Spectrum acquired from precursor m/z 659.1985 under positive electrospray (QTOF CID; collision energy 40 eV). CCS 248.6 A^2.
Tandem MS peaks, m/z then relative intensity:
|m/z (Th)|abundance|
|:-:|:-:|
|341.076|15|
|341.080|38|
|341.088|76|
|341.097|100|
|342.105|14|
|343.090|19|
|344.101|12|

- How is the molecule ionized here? [2M+Na]+
- Formula: C16H18N2O3S
